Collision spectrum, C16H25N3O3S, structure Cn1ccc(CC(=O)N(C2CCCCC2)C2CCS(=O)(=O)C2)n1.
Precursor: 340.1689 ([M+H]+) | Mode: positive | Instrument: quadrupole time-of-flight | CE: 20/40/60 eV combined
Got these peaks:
95.061 100
218.122 37
258.091 30
340.169 22
123.056 11
136.043 6
Collision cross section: 179.8
